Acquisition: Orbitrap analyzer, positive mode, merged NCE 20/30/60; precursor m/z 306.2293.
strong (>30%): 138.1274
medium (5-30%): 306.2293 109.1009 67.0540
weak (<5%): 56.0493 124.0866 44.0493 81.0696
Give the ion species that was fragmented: [M+H]+
What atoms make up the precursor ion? C16H28N5O+
Peak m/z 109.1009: C8H13+
Going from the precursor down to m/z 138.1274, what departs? C7H12N4O
State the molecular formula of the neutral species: C16H27N5O
Which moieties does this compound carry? amide; secondary amine; piperidine
Canonical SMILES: CCn1nc(C)c(CNC(=O)C2NCCC3CCCCC32)n1
